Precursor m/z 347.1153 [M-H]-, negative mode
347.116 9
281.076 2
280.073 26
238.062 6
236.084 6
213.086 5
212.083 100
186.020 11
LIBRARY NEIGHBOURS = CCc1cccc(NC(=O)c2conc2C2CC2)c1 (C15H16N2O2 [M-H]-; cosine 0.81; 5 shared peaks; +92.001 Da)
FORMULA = C19H16N4O3
PRECURSOR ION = C19H15N4O3-
FRAGMENTS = 238.062 C13H8N3O2-; 212.083 C12H10N3O-
SMILES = O=C(Nc1ccncc1)c1cccc(NC(=O)c2conc2C2CC2)c1
INSTRUMENT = Bruker timsTOF Pro 2
COLLISION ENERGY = 20 eV
CCS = 187.4
